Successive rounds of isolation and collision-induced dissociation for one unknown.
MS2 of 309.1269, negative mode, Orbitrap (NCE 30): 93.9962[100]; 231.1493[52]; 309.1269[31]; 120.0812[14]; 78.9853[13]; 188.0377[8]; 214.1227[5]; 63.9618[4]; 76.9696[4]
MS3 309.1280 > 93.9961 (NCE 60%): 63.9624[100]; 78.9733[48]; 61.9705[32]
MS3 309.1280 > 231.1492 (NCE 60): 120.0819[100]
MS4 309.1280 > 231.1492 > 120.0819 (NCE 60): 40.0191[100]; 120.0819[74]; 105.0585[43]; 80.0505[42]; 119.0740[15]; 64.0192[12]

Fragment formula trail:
C15H21N2O3S- -(C14H17NO)-> CH4NO2S-
C15H21N2O3S- -(CH2O2S)-> C14H19N2O- -(C6H9NO)-> C8H10N-
Adduct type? [M-H]-. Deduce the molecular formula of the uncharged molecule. C15H22N2O3S. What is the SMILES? Cc1cc(C)cc(NC(=O)C2CCN(S(C)(=O)=O)CC2)c1.
